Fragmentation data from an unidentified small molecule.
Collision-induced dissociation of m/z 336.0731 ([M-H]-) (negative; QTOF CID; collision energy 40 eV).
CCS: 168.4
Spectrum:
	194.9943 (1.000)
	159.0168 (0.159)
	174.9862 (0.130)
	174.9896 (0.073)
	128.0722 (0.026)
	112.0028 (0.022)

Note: [M-H]- assumed; M = 336.0731 + 1.0073 = 337.0804 Da.
formula_candidates=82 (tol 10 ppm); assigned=C13H15ClF3N3O2; error=-0.3 ppm; rdbe=6
Consistent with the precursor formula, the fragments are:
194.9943 C6H3ClF3N2-, loss of C7H11NO2
174.9862 C6H2ClF2N2-, loss of C7H12FNO2
159.0168 C6H2F3N2-, loss of C7H12ClNO2
Solution: 3-{[3-chloro-5-(trifluoromethyl)pyridin-2-yl]amino}-1-(morpholin-4-yl)propan-1-one (C13H15ClF3N3O2), SMILES FC(F)(F)c1cnc(NCCC(=O)N2CCOCC2)c(Cl)c1.
